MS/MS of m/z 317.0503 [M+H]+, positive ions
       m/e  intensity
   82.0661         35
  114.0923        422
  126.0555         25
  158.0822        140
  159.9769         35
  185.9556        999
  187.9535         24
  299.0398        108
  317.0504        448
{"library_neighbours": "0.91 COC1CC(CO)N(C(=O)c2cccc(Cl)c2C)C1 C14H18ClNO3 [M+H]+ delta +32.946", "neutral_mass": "316.0423", "formula": "C12H17BrN2O3", "fragments": "185.9556 C6H5BrNO+; 158.0822 C7H12NO3+; 114.0923 C6H12NO+", "smiles": "COC1CC(CO)N(C(=O)c2cc(Br)cn2C)C1", "instrument": "Bruker timsTOF Pro 2", "collision_energy": "20 eV", "ccs": "163.1"}
